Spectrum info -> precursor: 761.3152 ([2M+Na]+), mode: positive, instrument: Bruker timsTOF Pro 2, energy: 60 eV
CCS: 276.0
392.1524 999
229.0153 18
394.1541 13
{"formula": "C19H23N5OS", "fragments": "392.1524 C19H23N5NaOS+", "groups": "amide; thioether; benzene ring; pyrazole; pyrimidine", "smiles": "C(CC(C)C)(NC(=O)CSc1ncnc2c1cnn2C)c1ccccc1"}
